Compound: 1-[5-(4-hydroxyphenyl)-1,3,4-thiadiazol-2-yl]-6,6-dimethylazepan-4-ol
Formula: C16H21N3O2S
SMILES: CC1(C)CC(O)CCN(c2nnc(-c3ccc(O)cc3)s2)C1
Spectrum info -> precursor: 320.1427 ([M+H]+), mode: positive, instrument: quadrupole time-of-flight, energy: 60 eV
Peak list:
strong (>30%): 119.037
medium (5-30%): 206.039
weak (<5%): 71.991 91.042 152.017 177.012
